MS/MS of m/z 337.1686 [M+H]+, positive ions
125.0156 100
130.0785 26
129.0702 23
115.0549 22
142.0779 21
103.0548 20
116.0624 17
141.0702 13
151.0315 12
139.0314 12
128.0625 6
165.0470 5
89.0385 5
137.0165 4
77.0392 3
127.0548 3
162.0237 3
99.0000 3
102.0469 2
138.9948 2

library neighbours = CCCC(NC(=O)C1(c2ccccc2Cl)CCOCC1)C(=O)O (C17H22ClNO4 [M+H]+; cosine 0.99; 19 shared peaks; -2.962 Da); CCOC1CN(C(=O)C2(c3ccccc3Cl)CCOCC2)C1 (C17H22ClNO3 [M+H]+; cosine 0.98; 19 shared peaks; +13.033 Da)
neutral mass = 336.1605
candidate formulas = C15H28O6S (+2.0 ppm), C18H25ClN2O2 (+2.6 ppm), C17H25N2O3P (+3.1 ppm); 45 CHNOPSFCl formulas within 10 ppm
formula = C18H25ClN2O2
fragments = 142.0779 C11H10+; 130.0785 C10H10+; 129.0702 C10H9+; 125.0156 C7H6Cl+; 115.0549 C9H7+
name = 1-[4-(2-chlorophenyl)oxane-4-carbonyl]-3,3-dimethylpiperazine
smiles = CC1(C)CN(C(=O)C2(c3ccccc3Cl)CCOCC2)CCN1
instrument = Bruker timsTOF Pro 2
collision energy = 60 eV
ccs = 175.6
